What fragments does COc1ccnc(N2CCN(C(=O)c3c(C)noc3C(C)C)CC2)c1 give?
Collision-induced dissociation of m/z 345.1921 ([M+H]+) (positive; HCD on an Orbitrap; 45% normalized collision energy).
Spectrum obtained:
152.0706; 100 C8H10NO2+ | 82.0285; 19 C4H4NO+ | 43.0541; 17 C3H7+ | 41.0385; 10 C3H5+ | 71.0489; 9 | 151.0867; 4 C8H11N2O+
